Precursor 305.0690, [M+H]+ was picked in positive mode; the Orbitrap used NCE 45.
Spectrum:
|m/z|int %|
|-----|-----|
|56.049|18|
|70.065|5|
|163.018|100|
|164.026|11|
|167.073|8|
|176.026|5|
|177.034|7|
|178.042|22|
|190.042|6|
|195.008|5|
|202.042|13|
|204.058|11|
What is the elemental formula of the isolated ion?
C15H14ClN2O3+
Q: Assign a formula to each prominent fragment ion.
164.026 C9H7ClN+, 70.065 C4H8N+, 56.049 C3H6N+
Which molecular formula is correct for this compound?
C15H13ClN2O3
Hydrogen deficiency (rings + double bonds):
10
What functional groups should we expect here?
carboxylic acid, amide, benzene ring, pyridine, aryl chloride
SMILES:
O=C(O)CN(C(=O)c1ccnc2cc(Cl)ccc12)C1CC1
